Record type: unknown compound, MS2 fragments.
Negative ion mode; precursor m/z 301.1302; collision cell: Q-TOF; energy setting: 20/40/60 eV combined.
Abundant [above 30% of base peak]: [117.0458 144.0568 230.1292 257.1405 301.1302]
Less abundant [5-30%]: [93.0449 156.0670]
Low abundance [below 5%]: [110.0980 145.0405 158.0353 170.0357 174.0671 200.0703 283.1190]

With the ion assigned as [M-H]-, the free molecule has mass 301.1302 + 1.0073 = 302.1375.
Within 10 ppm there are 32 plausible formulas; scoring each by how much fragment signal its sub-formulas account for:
C15H18N4O3 -1.4 ppm, 100%
C9H19N8O2P +2.0 ppm, 98%
C13H23N2O4P -6.8 ppm, 98%
C14H23ClN2O3 -7.4 ppm, 82%
C13H15FN8 -9.6 ppm, 84%
Fragment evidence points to C15H18N4O3; deviation -1.4 ppm, 9 rings plus double bonds.
Fragments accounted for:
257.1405 C14H17N4O-, loss of carbon dioxide (CO2)
174.0671 C9H8N3O-, loss of C6H9NO2
156.0670 C7H10NO3-, loss of C8H7N3
144.0568 C8H6N3-, loss of C7H11NO3
Note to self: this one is CCC(C)C(NC(=O)c1cnn(-c2cccnc2)c1)C(=O)O, C15H18N4O3.
